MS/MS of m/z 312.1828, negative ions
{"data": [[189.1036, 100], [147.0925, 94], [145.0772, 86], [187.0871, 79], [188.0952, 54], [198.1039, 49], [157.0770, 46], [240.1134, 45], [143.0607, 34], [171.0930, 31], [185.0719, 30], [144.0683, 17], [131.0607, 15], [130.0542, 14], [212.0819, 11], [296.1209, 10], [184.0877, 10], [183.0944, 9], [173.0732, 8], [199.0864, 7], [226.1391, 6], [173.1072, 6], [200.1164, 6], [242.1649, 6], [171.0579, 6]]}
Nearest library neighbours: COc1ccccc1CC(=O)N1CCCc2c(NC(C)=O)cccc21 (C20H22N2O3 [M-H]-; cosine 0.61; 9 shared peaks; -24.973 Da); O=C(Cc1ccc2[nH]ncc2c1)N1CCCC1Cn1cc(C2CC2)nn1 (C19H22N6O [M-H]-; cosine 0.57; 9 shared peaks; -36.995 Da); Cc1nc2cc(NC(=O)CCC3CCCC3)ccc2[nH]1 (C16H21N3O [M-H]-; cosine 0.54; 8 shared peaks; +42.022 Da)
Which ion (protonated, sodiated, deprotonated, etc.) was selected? [M-H]-
Molecular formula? C17H23N5O
Fragment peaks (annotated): 189.1036 C11H13N2O-, 147.0925 C9H11N2-, 145.0772 C9H9N2-
Calc. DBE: 9
Which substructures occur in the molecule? amide; aniline nitrogen; benzene ring
Tentative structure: CC(=O)Nc1cccc2c1CCCN2Cc1cn(C(C)C)nn1
Putative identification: N-(1-{[1-(propan-2-yl)-1H-1,2,3-triazol-4-yl]methyl}-1,2,3,4-tetrahydroquinolin-5-yl)acetamide
Which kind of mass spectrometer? Bruker timsTOF Pro 2
Energy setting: 40 eV
CCS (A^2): 172.8
